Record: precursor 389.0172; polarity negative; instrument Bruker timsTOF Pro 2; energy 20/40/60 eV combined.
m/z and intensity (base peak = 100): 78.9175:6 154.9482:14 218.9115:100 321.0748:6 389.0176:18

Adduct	[M-H]-
Precursor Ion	C14H18BrN2O4S-
Fragments	218.9115 C6H4BrO2S-, 154.9482 C6H4Br-, 78.9175 Br-
Formula	C14H19BrN2O4S
Groups	carboxylic acid, tertiary amine, sulfonamide, benzene ring, piperazine, aryl bromide
Smiles	N1(C(C)C)CCN(S(=O)(=O)c2ccc(C(=O)O)cc2Br)CC1
